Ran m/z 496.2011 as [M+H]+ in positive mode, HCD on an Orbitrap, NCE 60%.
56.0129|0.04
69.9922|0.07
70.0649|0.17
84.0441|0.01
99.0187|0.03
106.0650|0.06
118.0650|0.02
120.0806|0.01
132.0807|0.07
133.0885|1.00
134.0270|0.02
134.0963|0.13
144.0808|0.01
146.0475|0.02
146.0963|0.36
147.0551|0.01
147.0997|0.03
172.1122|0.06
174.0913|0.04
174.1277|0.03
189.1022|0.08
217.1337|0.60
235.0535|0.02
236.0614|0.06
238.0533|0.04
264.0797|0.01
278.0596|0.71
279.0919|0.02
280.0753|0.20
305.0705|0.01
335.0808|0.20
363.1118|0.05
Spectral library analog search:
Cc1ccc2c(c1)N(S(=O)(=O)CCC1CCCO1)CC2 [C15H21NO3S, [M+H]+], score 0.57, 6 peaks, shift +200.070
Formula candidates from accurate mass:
C25H29N5O4S (-0.4 ppm), C21H35Cl2F4NO3 (+1.6 ppm), C24H27FN7O2P (-1.9 ppm), C25H27ClFN7O (-2.3 ppm), C21H36F2N3O2PS2 (-3.3 ppm); 137 CHNOPSFCl formulas within 5 ppm
Neutral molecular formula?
C25H29N5O4S
Diagnostic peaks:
70.0649 = pyrrolinium (proline/pyrrolidine immonium)
Annotation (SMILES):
O=C(NCCCN1CCCc2ccccc21)c1nnc(-c2ccc(S(=O)(=O)N3CCCC3)cc2)o1
